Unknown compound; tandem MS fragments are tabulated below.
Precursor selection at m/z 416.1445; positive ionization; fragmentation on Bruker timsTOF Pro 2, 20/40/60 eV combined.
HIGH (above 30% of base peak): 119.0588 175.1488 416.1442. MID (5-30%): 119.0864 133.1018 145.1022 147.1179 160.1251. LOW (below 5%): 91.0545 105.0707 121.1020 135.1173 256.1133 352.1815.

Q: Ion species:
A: [M+Na]+
Q: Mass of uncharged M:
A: 393.1545
Q: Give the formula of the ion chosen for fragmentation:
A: C19H27N3NaO2S2+
Q: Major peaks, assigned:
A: 175.1488 C13H19+; 160.1251 C12H16+; 145.1022 C11H13+
Q: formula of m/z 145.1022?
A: C11H13+
Q: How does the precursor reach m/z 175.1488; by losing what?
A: C6H8N3NaO2S2
Q: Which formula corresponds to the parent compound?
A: C19H27N3O2S2
Q: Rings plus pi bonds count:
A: 8
Q: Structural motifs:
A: sulfone, benzene ring, pyrrolidine
Q: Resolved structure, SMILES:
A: Cc1cc(C(C)(C)C)cc(C)c1CS(=O)(=O)c1nnc(N2CCCC2)s1
Q: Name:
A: 2-[(4-tert-butyl-2,6-dimethylphenyl)methanesulfonyl]-5-(pyrrolidin-1-yl)-1,3,4-thiadiazole
